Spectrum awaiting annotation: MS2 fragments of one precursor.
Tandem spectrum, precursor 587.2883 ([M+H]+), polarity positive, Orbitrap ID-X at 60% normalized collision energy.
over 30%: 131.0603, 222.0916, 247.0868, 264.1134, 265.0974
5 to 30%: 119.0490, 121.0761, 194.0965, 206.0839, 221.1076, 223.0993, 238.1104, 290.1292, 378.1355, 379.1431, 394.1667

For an [M+H]+ ion, the uncharged species has mass 587.2883 - 1.0073 = 586.2810 Da.
Searched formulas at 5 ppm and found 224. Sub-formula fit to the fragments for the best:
C31H43FN4O2S2 -0.2 ppm, 100%
C28H40Cl2N10 -0.7 ppm, 97%
C34H34N8O2 +0.9 ppm, 100%
The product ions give C34H34N8O2 and C31H43FN4O2S2 the same support; formula: C34H34N8O2 (+0.9 ppm, RDBE 22).
The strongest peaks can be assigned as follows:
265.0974 C16H13N2O2+, loss of C18H22N6
264.1134 C16H14N3O+, loss of C18H21N5O
247.0868 C16H11N2O+, loss of C18H24N6O
222.0916 C15H12NO+, loss of C19H23N7O
131.0603 C8H7N2+, loss of C26H28N6O2
Bond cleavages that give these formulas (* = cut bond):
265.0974 *CCN(Cc1ccc(C(*)=O)cc1)C(=O)c1cccnc1
222.0916 *Cc1ccc(C(=O)Nc2ccc(C)c(*)c2)cc1
State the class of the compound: Anilides
So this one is PDGFRalpha kinase inhibitor 1, C34H34N8O2, with SMILES c1c(NC(=O)c2ccc(CN(CCN(C)C)C(=O)c3cccnc3)cc2)ccc(C)c1Nc1nccc(-c2cccnc2)n1.
